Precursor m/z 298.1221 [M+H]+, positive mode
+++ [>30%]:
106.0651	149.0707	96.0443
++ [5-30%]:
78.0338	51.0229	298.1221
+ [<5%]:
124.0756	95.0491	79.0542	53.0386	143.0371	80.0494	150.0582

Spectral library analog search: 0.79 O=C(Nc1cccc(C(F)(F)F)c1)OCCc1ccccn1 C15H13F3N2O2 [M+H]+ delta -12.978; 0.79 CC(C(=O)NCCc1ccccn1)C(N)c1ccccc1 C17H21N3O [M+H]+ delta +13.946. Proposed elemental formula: C13H19N3O3S. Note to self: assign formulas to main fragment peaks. 149.0707 C8H9N2O+, 124.0756 C7H10NO+, 106.0651 C7H8N+, 96.0443 C5H6NO+, 95.0491 C6H7O+, 78.0338 C5H4N+, 51.0229 C4H3+. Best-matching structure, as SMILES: CC(NC(=O)N1CCCS(=O)(=O)CC1)c1ccccn1. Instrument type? Orbitrap ID-X, MSn scans merged into one pseudo-MS2. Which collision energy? NCE 20/30/40/60 merged.
